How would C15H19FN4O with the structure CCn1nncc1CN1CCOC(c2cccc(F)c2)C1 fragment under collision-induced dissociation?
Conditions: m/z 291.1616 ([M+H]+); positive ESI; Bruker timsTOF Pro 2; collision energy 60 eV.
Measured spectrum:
add_peak(77.039, 0.14) add_peak(103.055, 0.33) add_peak(109.046, 1.00)[C7H6F+] add_peak(115.055, 0.16) add_peak(135.049, 0.19)[C8H6FN+] add_peak(136.056, 0.16)[C8H7FN+] add_peak(146.053, 0.19)[C10H7F+] add_peak(148.057, 0.27)[C9H7FN+]
CCS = 172.9
